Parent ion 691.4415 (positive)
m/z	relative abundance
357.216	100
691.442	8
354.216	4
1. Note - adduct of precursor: [2M+Na]+
2. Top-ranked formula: C19H30N2O3
3. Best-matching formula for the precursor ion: C38H60N4NaO6+
4. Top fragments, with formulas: 357.216 C19H30N2NaO3+
5. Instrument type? Bruker timsTOF Pro 2
6. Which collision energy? 20 eV
7. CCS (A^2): 270.4
